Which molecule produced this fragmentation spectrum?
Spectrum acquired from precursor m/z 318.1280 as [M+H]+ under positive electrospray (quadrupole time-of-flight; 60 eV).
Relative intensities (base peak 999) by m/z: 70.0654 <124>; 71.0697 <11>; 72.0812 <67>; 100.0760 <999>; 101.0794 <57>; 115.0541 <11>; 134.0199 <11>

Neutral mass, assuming [M+H]+: 318.1280 - 1.0073 = 317.1207 Da.
Mass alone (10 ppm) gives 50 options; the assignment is C16H19N3O2S, error +2.9 ppm, RDBE 9.
My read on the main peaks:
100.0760 C5H10NO+, loss of C11H10N2OS; methylene-morpholinium
72.0812 C4H10N+, loss of C12H10N2O2S
70.0654 C4H8N+, loss of C12H12N2O2S
Fragment-to-structure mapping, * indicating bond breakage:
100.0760 *CN1CCOCC1
Structure: Cc1nc(NC(=O)CN2CCOCC2)sc1-c1ccccc1 (C16H19N3O2S).
